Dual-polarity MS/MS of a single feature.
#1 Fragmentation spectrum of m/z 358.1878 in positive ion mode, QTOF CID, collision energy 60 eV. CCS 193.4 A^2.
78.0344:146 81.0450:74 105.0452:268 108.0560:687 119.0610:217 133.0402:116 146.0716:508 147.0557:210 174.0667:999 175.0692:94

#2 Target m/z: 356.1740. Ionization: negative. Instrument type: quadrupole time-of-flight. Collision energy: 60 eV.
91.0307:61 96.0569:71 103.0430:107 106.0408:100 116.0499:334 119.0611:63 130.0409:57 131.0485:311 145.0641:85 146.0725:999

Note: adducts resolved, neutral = 357.1805 from 358.1878 as [M+H]+, 357.1813 from 356.1740 as [M-H]-.
Formula: C18H23N5O3
Fragments: from the [M+H]+ precursor, 174.0667 C9H8N3O+; 147.0557 C8H7N2O+; 146.0716 C8H8N3+; 119.0610 C7H7N2+; 105.0452 C6H5N2+
Smiles: Cc1cc2ncc(C(=O)NC3CCC(=O)NC3C3CCCO3)c(C)n2n1
